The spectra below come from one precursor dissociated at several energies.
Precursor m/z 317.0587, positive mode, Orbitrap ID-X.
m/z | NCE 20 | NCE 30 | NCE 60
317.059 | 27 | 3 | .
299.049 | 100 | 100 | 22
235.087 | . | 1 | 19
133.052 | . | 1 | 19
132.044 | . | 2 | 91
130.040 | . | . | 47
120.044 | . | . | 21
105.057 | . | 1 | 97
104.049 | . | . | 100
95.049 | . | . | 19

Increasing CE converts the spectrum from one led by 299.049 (C15H11N2O3S+) to one led by 104.049 (C7H6N+).
1. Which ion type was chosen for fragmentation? [M+H]+
2. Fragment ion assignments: 299.049 C15H11N2O3S+; 235.087 C15H11N2O+; 133.052 C8H7NO+; 132.044 C8H6NO+; 120.044 C7H6NO+; 105.057 C7H7N+; 104.049 C7H6N+; 95.049 C6H7O+
3. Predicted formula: C15H12N2O4S
4. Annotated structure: CN(C1=NS(=O)(=O)c2ccccc21)c1ccccc1C(=O)O
5. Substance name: 2-[(1,1-dioxido-1,2-benzisothiazol-3-yl)(methyl)amino]benzoic acid
